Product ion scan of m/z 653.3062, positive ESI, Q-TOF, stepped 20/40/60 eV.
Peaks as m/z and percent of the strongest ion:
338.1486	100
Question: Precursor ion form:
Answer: [2M+Na]+
Question: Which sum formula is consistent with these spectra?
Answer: C17H21N3O3
Question: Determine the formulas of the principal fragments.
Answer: 338.1486 C17H21N3NaO3+
